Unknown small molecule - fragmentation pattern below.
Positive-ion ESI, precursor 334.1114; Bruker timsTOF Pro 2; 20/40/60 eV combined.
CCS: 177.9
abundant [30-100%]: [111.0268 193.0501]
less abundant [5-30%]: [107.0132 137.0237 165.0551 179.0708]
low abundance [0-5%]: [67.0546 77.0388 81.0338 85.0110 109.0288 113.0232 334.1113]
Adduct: [M+H]+
Neutral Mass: 333.1035
Diagnostic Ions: 77.0388 = phenyl
Formula: C17H19NO4S
Groups: amide; methoxy; benzene ring; thiophene
Smiles: COc1cc(C(=O)N(C)Cc2sccc2C)cc2c1OCCO2
